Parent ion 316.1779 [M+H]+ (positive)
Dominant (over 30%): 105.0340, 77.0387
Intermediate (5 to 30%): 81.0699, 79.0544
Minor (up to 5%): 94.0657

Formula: C16H21N5O2
Fragments: 105.0340 C7H5O+; 94.0657 C6H8N+; 79.0544 C6H7+; 77.0387 C6H5+
Smiles: COCCn1nnc(C2(NC(=O)c3ccccc3)CCCC2)n1
Instrument: Bruker timsTOF Pro 2
Collision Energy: 60 eV
Ccs: 175.6
